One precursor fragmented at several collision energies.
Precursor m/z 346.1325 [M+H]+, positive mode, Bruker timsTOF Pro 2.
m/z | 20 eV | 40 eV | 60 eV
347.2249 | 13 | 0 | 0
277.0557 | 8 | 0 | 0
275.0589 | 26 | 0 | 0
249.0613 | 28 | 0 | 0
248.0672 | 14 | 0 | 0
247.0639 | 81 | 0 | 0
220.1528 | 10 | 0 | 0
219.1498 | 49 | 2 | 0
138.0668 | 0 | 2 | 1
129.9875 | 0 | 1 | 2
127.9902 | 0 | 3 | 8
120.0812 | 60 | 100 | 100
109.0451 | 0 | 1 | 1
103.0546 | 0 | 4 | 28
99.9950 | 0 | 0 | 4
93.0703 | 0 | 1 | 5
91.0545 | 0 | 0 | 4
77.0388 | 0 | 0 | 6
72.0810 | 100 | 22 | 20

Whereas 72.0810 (C4H10N+) is the most intense fragment under gentle conditions, 120.0812 (C8H10N+) prevails under harsh ones.
1. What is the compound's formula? C18H20ClN3O2
2. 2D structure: O=C(NC(Cc1ccccc1)C(=O)N1CCCC1)c1cc(Cl)c[nH]1
3. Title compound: 4-chloro-N-[1-oxo-3-phenyl-1-(pyrrolidin-1-yl)propan-2-yl]-1H-pyrrole-2-carboxamide
